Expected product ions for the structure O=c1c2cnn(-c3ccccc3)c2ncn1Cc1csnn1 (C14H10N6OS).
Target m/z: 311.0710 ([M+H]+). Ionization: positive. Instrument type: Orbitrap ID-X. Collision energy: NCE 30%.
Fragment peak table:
283.065 4
255.070 9
213.077 100 C11H9N4O+
186.066 4
79.021 11
70.995 14
